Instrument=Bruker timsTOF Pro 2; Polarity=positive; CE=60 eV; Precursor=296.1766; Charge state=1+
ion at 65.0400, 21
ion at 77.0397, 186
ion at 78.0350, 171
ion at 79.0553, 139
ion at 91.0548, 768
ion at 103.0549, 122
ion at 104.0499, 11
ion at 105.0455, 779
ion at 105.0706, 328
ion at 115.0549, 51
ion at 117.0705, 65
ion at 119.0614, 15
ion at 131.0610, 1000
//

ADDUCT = [M+H]+
NEUTRAL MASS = 295.1685
FORMULA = C18H21N3O
GROUPS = alcohol; tertiary amine; benzene ring; pyridine; imidazole
SMILES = CN(Cc1cn2ccccc2n1)C(CCO)c1ccccc1
